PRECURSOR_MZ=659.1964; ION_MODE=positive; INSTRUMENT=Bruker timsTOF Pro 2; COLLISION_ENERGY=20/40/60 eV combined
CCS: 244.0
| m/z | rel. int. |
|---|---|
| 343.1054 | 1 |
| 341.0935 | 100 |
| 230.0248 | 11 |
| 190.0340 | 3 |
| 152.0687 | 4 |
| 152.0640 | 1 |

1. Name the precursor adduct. [2M+Na]+
2. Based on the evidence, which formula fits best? C16H18N2O3S
3. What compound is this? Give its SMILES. O=C(CCc1nc2ccccc2s1)NC1(C(=O)O)CCCC1
